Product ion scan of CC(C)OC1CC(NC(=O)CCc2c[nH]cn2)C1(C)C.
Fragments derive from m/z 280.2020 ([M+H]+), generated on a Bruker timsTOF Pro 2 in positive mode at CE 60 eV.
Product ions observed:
[68.049,6] "C4H6N+", [77.038,2] "C6H5+", [79.054,8] "C6H7+", [81.045,100] "C4H5N2+", [95.061,33] "C5H7N2+", [123.056,5] "C6H7N2O+"
CCS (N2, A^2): 178.2
